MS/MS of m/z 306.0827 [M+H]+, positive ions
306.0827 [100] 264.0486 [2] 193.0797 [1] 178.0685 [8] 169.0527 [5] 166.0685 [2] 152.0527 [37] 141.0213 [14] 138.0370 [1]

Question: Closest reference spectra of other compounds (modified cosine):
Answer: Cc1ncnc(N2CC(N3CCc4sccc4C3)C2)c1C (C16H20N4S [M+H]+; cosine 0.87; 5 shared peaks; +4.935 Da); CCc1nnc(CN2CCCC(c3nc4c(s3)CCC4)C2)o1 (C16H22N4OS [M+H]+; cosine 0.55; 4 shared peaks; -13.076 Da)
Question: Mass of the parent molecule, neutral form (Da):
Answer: 305.0753
Question: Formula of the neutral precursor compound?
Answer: C15H16ClN3S
Question: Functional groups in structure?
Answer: tertiary amine; pyridine; thiophene; aryl chloride
Question: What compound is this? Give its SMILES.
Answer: Clc1cnccc1N1CC(N2CCc3sccc3C2)C1
Question: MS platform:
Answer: Orbitrap ID-X
Question: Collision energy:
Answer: 20% (normalized)
